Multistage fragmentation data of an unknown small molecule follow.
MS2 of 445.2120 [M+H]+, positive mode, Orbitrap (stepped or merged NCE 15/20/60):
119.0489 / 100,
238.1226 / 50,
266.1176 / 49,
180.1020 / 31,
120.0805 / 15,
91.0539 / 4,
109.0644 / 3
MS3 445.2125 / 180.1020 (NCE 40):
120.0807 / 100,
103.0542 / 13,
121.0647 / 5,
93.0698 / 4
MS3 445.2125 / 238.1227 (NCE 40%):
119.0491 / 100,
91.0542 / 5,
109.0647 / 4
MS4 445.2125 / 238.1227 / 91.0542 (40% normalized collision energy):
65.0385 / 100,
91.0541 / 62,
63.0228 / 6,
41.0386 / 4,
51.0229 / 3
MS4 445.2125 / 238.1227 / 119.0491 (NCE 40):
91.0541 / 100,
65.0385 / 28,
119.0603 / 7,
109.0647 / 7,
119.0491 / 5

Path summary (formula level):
C27H29N2O4+, minus C17H15NO2 gives C10H14NO2+
C27H29N2O4+, minus C11H13NO3 gives C16H16NO+, minus C9H9NO gives C7H7+
C27H29N2O4+, minus C11H13NO3 gives C16H16NO+, minus C8H9N gives C8H7O+
Candidate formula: C27H28N2O4. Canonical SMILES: COC(=O)C(Cc1ccccc1)NC(=O)C(Cc1ccccc1)NC(=O)c1ccc(C)cc1.
